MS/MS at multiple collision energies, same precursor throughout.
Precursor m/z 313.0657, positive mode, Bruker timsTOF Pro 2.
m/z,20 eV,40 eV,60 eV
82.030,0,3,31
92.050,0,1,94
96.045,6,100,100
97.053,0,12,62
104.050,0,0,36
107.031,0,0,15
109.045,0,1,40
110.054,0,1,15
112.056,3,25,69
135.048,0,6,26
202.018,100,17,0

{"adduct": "[M+H]+", "formula": "C13H13FN2O4S", "smiles": "Cc1cc(CS(=O)(=O)CC(=O)Nc2ccccc2F)no1", "name": "N-(2-fluorophenyl)-2-[(5-methyl-1,2-oxazol-3-yl)methanesulfonyl]acetamide"}
